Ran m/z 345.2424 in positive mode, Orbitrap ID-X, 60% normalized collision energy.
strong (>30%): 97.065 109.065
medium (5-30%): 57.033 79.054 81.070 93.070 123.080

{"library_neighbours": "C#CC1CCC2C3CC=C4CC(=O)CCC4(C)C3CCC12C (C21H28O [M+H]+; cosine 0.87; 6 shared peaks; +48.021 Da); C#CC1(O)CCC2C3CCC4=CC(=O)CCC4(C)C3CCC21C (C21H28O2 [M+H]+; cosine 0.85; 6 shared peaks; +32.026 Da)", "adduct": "[M+H]+", "neutral_mass": "344.2351", "candidate_formulas": "C22H32O3 (-0.1 ppm), C20H34F2S (+0.6 ppm), C12H30F2N6O3 (+1.1 ppm), C16H33N4O2P (+2.9 ppm); 9 CHNOPSFCl formulas within 5 ppm", "formula": "C22H32O3", "fragments": "109.065 C7H9O+, 97.065 C6H9O+, 81.070 C6H9+, 79.054 C6H7+, 57.033 C3H5O+", "smiles": "CCC(=O)OC1CCC2C3CCC4=CC(=O)CCC4(C)C3CCC12C", "name": "testosterone propionate"}
